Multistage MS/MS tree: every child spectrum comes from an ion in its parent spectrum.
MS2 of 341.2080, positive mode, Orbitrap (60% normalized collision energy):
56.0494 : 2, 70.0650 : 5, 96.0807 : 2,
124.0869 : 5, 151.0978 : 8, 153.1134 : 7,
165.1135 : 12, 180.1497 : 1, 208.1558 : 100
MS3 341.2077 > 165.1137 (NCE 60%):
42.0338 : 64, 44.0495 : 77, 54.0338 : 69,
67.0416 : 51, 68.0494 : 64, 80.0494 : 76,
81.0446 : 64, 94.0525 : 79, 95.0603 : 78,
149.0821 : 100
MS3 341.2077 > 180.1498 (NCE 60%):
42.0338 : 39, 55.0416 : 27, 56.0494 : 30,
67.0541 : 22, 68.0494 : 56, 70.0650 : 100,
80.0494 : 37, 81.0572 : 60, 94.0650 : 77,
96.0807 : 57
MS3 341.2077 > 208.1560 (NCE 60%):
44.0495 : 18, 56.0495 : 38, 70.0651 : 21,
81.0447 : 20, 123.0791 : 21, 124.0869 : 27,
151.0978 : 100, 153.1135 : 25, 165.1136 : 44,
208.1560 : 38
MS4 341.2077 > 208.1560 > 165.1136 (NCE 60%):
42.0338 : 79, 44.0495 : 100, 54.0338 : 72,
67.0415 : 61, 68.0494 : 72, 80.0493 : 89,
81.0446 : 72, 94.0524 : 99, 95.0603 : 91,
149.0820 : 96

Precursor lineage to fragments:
C18H25N6O+ -(C10H12N2O)-> C8H13N4+
C18H25N6O+ -(C8H7NO)-> C10H18N5+ -(C2H5N)-> C8H13N4+
Q: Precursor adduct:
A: [M+H]+
Q: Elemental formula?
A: C18H24N6O
Q: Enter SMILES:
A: Cc1cccc(NC(=O)N2CCN(c3cnnc(N(C)C)c3)CC2)c1
